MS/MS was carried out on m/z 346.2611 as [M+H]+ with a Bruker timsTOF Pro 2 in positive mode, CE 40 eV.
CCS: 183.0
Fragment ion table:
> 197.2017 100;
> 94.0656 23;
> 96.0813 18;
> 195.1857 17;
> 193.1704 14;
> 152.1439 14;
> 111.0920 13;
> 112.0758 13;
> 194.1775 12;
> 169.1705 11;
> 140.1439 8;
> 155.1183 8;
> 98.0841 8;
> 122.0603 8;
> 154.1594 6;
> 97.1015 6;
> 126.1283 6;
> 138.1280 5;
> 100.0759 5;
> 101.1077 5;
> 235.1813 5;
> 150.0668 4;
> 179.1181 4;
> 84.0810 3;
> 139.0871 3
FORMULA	C19H31N5O
SMILES	O=C(Cn1cc(C2CC2)nn1)N1CCCN(CC2CCCCC2)CC1
